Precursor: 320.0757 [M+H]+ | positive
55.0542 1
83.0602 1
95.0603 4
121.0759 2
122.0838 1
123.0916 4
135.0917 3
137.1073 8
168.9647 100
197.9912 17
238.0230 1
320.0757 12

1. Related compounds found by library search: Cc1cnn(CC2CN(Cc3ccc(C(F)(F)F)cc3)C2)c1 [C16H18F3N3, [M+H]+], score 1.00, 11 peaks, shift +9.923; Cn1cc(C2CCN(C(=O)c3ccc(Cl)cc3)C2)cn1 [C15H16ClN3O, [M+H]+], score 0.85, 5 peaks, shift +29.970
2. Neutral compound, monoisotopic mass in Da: 319.0684
3. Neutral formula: C15H18BrN3
4. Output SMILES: Cc1cnn(CC2CN(Cc3cccc(Br)c3)C2)c1
5. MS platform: Orbitrap ID-X
6. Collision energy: 45% (normalized)
